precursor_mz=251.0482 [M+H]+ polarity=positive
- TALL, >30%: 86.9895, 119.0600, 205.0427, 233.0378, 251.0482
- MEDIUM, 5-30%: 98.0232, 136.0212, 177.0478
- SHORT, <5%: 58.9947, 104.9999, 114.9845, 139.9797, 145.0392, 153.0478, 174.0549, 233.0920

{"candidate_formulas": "C11H10N2O3S (-1.2 ppm), C6H11ClN6OS (+2.3 ppm), C11H7F5O (-3.1 ppm); 20 CHNOPSFCl formulas within 5 ppm", "formula": "C11H10N2O3S", "fragments": "233.0378 C11H9N2O2S+; 205.0427 C10H9N2OS+; 177.0478 C9H9N2S+; 136.0212 C7H6NS+; 119.0600 C7H7N2+; 98.0232 C4H4NO2+; 86.9895 C3H3OS+; 58.9947 C2H3S+", "neutral_losses": "H2O (water) to 233.0378, CH2O2 (formic acid (or H2O + CO)) to 205.0427", "groups": "carboxylic acid; aniline nitrogen; thioether; benzene ring", "name": "2-[4-oxo-2-(phenylimino)-1,3-thiazolidin-5-yl]acetic acid", "smiles": "O=C(O)CC1SC(Nc2ccccc2)=NC1=O", "instrument": "Orbitrap ID-X", "collision_energy": "30% (normalized)"}
